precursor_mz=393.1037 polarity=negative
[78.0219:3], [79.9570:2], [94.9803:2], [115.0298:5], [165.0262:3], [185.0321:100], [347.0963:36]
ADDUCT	[M+HCOO]-
FORMULA	C14H11F3N8
FRAGMENTS	115.0298 C7H3N2-
SMILES	FC(F)(F)c1nc2ccccc2n1CCNc1ccc2nnnn2n1
INSTRUMENT	Orbitrap ID-X, MSn scans merged into one pseudo-MS2
COLLISION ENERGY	merged NCE 15/20/40/60
